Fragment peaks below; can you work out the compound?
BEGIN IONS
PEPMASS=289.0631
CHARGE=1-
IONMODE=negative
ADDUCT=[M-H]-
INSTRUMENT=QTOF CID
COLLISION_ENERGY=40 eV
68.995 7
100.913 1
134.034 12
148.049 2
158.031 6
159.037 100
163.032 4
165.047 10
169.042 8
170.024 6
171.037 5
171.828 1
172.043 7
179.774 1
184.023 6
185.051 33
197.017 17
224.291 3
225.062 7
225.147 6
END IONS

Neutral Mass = 290.0701
Precursor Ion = C12H12F3N2OS-
Fragments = 185.051 C11H6FN2-; 170.024 C8H3F3N-; 68.995 CF3-
Formula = C12H13F3N2OS
Rdbe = 6
Groups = aniline nitrogen, nitrile, benzene ring, trifluoromethyl
Smiles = CS(=O)CCCNc1cc(C#N)ccc1C(F)(F)F
